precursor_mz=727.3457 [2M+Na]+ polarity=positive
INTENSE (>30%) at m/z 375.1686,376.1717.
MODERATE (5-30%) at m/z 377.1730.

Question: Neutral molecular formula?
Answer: C21H24N2O3
Question: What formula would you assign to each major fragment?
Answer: 375.1686 C21H24N2NaO3+
Question: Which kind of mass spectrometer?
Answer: Bruker timsTOF Pro 2
Question: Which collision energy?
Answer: 20 eV
Question: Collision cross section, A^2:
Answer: 259.2
